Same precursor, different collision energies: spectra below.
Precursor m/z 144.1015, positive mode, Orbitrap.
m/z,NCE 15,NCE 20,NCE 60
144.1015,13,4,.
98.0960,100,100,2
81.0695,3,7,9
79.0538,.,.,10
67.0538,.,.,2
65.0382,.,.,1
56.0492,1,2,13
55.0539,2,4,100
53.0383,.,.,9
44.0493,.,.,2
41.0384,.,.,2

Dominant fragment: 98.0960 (C6H12N+) at low energy, 55.0539 (C4H7+) at high energy.
Q: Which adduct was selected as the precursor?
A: [M+H]+
Q: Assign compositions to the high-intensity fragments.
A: 98.0960 C6H12N+, 56.0492 C3H6N+, 55.0539 C4H7+
Q: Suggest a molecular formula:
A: C7H13NO2
Q: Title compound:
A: 2-Amino-3-cyclobutylpropanoic acid
Q: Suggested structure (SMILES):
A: NC(CC1CCC1)C(=O)O
